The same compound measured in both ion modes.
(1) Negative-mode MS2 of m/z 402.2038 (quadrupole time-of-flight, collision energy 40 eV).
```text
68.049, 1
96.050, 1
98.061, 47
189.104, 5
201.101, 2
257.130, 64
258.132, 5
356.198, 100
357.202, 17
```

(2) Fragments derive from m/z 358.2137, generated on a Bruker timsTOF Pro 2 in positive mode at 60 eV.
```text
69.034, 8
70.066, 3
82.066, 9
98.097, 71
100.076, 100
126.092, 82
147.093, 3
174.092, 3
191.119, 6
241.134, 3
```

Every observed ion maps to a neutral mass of 357.2056 from 402.2038 as [M+HCOO]-, 357.2064 from 358.2137 as [M+H]+.
Formula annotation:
C20H27N3O3
Peak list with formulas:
from the [M+HCOO]- precursor, 356.198 C20H26N3O3-, 257.130 C15H17N2O2-, 189.104 C11H13N2O-, 98.061 C5H8NO-
Structure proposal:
CC(CC(=O)Nc1cccc(N2CCCCC2=O)c1)N1CCCCC1=O
